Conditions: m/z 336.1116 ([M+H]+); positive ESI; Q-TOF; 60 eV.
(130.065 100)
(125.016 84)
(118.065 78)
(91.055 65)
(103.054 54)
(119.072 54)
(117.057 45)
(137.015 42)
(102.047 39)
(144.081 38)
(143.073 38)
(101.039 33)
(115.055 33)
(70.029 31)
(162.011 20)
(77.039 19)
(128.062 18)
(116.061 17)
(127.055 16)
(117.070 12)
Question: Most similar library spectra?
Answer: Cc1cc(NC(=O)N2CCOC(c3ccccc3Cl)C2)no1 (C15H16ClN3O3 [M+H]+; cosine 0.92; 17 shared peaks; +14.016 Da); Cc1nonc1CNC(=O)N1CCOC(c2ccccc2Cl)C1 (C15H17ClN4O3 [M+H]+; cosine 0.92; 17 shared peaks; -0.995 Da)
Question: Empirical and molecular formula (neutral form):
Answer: C16H18ClN3O3
Question: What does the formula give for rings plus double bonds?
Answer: 9
Question: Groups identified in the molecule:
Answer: urea; benzene ring; morpholine; aryl chloride
Question: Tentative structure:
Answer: Cc1noc(C)c1NC(=O)N1CCOC(c2ccccc2Cl)C1
